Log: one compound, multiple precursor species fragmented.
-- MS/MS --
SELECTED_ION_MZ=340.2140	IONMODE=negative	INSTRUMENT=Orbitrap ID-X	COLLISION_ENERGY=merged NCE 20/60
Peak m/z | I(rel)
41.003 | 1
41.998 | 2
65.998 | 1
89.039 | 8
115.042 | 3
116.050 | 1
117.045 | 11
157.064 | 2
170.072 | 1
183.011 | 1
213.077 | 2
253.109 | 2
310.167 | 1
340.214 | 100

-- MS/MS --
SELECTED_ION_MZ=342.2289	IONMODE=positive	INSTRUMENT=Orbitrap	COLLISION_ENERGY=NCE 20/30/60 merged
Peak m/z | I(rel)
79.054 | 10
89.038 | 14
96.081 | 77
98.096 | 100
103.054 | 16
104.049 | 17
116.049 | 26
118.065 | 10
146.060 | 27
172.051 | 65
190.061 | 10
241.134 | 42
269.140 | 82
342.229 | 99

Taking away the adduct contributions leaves 341.2213 from 340.2140 as [M-H]-, 341.2216 from 342.2289 as [M+H]+.
Elemental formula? C19H27N5O. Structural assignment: CC(C)N(C)CC1CCN(C(=O)c2n[nH]nc2-c2ccccc2)CC1.
